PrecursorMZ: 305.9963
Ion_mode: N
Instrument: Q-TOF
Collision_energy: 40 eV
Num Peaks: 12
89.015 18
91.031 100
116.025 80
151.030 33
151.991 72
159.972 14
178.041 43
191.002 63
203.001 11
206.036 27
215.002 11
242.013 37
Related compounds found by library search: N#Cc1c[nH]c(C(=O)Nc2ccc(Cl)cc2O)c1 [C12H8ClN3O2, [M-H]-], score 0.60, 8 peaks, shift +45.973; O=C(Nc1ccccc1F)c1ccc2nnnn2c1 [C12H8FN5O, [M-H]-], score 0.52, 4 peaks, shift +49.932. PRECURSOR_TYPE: [M-H]-. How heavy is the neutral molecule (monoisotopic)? 307.0028. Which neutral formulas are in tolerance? C12H3F2N3O5 (-1.6 ppm), C12H7Cl2N5O (+2.6 ppm), C12H6ClF4NO2 (+4.1 ppm), C10H11ClFN3OS2 (+6.4 ppm); 67 CHNOPSFCl formulas within 10 ppm. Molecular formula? C12H7Cl2N5O. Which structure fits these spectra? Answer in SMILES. O=C(Nc1cccc(Cl)c1Cl)c1ccc2nnnn2c1.
